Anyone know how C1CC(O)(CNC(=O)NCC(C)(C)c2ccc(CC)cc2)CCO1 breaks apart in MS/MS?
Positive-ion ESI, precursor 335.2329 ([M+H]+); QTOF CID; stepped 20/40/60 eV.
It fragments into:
317.2229 (I=100), 97.0649 (I=64), 114.0918 (I=62), 119.0858 (I=35), 132.1024 (I=19), 96.0810 (I=19), 79.0541 (I=10), 335.2324 (I=9), 84.0809 (I=9), 91.0543 (I=9), 161.1331 (I=9), 67.0542 (I=8), 287.2120 (I=8), 77.0386 (I=7), 81.0571 (I=4)
CCS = 179.7
